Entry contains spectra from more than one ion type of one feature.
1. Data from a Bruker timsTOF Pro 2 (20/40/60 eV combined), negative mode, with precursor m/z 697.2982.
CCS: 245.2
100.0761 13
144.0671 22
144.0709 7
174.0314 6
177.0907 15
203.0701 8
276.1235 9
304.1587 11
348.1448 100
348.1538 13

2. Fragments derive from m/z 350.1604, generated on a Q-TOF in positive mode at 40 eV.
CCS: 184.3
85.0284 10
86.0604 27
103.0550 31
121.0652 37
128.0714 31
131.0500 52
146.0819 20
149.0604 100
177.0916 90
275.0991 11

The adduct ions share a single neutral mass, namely 349.1527 from 697.2982 as [2M-H]-; 349.1531 from 350.1604 as [M+H]+.
Question: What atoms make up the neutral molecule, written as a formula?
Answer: C18H23NO6
Question: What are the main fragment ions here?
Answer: from the [M+H]+ precursor, 177.0916 C11H13O2+, 149.0604 C9H9O2+, 131.0500 C9H7O+, 121.0652 C8H9O+, 103.0550 C8H7+
Question: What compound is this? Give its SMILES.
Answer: CCOc1cccc2c1OCC(C(=O)N1CCOC(CC(=O)O)C1)C2
